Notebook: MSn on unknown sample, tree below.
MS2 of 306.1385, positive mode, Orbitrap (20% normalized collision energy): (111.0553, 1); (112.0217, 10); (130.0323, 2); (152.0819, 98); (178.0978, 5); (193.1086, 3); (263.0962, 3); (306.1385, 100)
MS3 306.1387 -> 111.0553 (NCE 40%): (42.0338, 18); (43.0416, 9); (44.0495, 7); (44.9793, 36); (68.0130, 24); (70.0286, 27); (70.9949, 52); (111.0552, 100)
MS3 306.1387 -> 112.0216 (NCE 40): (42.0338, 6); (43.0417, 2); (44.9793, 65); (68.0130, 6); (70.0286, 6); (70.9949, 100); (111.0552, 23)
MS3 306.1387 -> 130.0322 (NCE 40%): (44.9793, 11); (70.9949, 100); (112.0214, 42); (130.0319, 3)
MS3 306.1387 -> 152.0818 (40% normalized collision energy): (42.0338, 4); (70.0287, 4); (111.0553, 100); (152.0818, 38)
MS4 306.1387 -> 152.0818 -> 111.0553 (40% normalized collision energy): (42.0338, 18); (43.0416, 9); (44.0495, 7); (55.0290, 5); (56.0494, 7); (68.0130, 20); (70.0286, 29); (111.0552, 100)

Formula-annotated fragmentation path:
C14H20N5OS+ -(C9H13N3S)-> C5H7N2O+
C14H20N5OS+ -(C9H14N4O)-> C5H6NS+
C14H20N5OS+ -(C7H10N2S)-> C7H10N3O+ -(C2H3N)-> C5H7N2O+
- Precursor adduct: [M+H]+
- Candidate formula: C14H19N5OS
- Compound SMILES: COc1cc(N2CCN(Cc3csc(C)n3)CC2)ncn1
